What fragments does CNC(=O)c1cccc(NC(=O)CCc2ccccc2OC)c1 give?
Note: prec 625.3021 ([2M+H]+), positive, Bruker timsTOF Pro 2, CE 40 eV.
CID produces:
msms <- data.frame(mz = c(121.065, 135.081, 151.087, 163.076, 282.114, 313.156),
  intensity = c(11, 3, 100, 4, 21, 43),
  ann = c("C8H9O+", "C9H11O+", "C8H11N2O+", "C10H11O2+", "C17H16NO3+", "C18H21N2O3+"))
CCS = 238.5
